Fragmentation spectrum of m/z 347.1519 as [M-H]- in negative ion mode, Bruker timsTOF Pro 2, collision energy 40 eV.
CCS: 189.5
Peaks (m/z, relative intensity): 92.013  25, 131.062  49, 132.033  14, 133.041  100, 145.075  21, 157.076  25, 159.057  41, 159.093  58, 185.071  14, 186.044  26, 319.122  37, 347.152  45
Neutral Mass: 348.1586
Precursor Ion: C20H19N4O2-
Fragments: 319.122 C18H15N4O2-; 186.044 C10H6N2O2-; 185.071 C11H9N2O-; 159.093 C10H11N2-; 157.076 C10H9N2-; 145.075 C9H9N2-; 133.041 C7H5N2O-; 132.033 C7H4N2O-
Neutral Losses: C2H4 (ethylene) to 319.122
Formula: C20H20N4O2
Rdbe: 13
Groups: amide; aniline nitrogen; benzene ring; furan; pyrazole
Smiles: Cc1cccc2c1N(C1CC1)CCN2C(=O)c1cc(-c2ccco2)[nH]n1
